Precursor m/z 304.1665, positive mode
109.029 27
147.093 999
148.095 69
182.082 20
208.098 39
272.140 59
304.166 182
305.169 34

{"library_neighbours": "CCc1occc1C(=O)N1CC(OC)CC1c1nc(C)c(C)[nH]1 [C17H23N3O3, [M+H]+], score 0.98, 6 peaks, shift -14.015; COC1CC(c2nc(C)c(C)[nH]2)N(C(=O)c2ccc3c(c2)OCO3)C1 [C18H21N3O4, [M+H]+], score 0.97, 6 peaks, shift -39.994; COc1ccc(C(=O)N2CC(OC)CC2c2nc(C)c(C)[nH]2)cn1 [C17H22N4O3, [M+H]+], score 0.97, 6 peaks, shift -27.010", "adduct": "[M+H]+", "neutral_mass": "303.1583", "formula": "C16H21N3O3", "fragments": "272.140 C15H18N3O2+; 208.098 C11H14NO3+; 147.093 C9H11N2+", "smiles": "C1C(OC)CN(C(=O)c2ccc(C)o2)C1c1nc(C)c(C)[nH]1", "instrument": "Bruker timsTOF Pro 2", "collision_energy": "20 eV"}
